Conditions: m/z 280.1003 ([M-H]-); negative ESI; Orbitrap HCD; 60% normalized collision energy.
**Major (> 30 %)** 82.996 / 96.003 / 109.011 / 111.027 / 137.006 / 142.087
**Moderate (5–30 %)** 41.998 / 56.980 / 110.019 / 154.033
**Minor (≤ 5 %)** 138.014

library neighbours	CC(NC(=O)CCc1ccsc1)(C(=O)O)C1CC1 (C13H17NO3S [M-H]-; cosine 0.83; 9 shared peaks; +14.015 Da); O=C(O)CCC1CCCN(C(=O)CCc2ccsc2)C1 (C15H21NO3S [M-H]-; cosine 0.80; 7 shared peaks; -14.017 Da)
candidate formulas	C11H17F2NO5 (+0.3 ppm), C14H19NO3S (-3.5 ppm), C14H16FNO4 (+4.4 ppm); 9 CHNOPSFCl formulas within 5 ppm
formula	C14H19NO3S
precursor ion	C14H18NO3S-
diagnostic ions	41.998 = cyanate
groups	carboxylic acid, amide, piperidine, thiophene
smiles	O=C(O)CC1CCN(C(=O)CCc2ccsc2)CC1
